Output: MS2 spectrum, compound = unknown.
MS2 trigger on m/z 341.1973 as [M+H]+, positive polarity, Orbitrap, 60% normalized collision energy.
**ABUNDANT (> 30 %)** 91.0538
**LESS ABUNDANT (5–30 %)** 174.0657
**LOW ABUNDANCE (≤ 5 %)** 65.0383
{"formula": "C19H24N4O2", "smiles": "O=C(NCc1cnn(Cc2ccccc2)c1)N1CCOCC2(CC2)C1", "name": "N-[(1-benzyl-1H-pyrazol-4-yl)methyl]-5-oxa-8-azaspiro[2.6]nonane-8-carboxamide"}
